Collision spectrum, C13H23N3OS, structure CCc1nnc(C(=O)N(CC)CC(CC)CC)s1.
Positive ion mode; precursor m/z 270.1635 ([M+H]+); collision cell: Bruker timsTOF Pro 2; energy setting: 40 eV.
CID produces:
	156.1408  4
	115.0333  100
	88.0231  6
	85.1027  29
	83.0864  5
